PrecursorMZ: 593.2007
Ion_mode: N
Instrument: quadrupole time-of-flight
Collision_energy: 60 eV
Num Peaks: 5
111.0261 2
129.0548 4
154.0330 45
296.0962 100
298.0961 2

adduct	[2M-H]-
formula	C14H19NO4S
rdbe	6
smiles	Cc1cc(C(=O)NCC2(C(=O)O)CCOCC2)sc1C
